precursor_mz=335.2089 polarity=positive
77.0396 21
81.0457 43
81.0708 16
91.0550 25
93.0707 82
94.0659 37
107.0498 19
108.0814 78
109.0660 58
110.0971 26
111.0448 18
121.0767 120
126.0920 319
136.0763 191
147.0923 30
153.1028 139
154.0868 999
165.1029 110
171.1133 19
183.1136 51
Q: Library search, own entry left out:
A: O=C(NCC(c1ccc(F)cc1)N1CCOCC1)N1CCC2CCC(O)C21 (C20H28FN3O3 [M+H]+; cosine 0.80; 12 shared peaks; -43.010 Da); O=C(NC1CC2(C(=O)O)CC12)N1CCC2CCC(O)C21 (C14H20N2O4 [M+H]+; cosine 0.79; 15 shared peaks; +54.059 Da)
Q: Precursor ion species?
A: [M+H]+
Q: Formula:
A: C17H26N4O3
Q: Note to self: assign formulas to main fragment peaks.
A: 165.1029 C9H13N2O+, 154.0868 C8H12NO2+, 153.1028 C8H13N2O+, 136.0763 C8H10NO+, 126.0920 C7H12NO+, 121.0767 C7H9N2+, 108.0814 C7H10N+, 93.0707 C7H9+
Q: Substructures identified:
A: alcohol; urea; pyrrolidine; pyrazole
Q: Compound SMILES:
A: OC1CCC2CCN(C(=O)NCC3CCCOC3c3cn[nH]c3)C12
Q: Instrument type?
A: Bruker timsTOF Pro 2
Q: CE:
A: 40 eV
Q: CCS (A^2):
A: 179.5
